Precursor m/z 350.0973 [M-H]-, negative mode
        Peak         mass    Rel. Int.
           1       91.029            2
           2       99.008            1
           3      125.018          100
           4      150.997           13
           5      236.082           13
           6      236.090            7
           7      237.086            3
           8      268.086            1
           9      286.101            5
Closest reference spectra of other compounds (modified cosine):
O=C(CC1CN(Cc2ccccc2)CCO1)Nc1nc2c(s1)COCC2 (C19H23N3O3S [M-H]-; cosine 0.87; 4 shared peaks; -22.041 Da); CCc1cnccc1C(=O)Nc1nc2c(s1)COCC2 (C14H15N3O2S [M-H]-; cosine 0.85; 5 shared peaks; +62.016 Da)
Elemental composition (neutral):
C19H17N3O2S
Interpreted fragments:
150.997 C6H3N2OS-, 125.018 C5H5N2S-
What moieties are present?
amide, benzene ring, pyridine, thiazole
Structure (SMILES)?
n1ccccc1-c1cccc(C(=O)Nc2nc3c(s2)COCC3)c1C
Instrument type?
Bruker timsTOF Pro 2
CE:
60 eV
Collision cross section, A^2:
203.6
